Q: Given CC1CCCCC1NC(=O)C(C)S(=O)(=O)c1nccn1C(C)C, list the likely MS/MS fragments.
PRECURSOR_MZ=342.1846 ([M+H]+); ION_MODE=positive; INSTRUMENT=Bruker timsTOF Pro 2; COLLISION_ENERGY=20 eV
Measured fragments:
111.092 4 C6H11N2+
114.129 2 C7H16N+
157.044 4 C6H9N2OS+
187.018 18
204.045 18
229.065 99 C9H13N2O3S+
246.092 5 C9H16N3O3S+
300.139 37 C13H22N3O3S+
342.185 100 C16H28N3O3S+
